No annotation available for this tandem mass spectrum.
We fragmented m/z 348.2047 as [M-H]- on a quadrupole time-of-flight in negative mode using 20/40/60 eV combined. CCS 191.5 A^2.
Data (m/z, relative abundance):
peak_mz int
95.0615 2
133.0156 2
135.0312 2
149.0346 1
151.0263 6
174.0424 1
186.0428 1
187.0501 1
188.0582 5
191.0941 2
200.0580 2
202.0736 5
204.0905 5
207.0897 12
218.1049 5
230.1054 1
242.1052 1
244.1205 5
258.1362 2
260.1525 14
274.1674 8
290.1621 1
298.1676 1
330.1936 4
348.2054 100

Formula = C17H27N5O3
Smiles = n1c(N2CC(COC)OC(C)(C)C2)[nH]c(=O)c2cnn(C(C)(C)C)c12
Name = 1-tert-butyl-6-[6-(methoxymethyl)-2,2-dimethylmorpholin-4-yl]-1H,4H,5H-pyrazolo[3,4-d]pyrimidin-4-one
